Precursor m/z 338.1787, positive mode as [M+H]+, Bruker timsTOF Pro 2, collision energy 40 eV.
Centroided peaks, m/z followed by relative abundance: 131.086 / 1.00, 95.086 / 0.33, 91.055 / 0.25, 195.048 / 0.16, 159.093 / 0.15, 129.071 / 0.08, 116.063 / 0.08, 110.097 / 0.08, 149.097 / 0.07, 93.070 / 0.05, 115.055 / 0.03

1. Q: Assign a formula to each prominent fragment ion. 131.086 C10H11+; 95.086 C7H11+; 91.055 C7H7+
2. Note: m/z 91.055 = C7H7+
3. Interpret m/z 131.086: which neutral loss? C8H17NO3S
4. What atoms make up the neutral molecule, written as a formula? C18H27NO3S
5. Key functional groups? methoxy; sulfonamide; benzene ring
6. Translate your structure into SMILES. COCCC1(CNS(=O)(=O)c2ccc3c(c2)CCCC3)CCC1
7. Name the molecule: N-{[1-(2-methoxyethyl)cyclobutyl]methyl}-5,6,7,8-tetrahydronaphthalene-2-sulfonamide
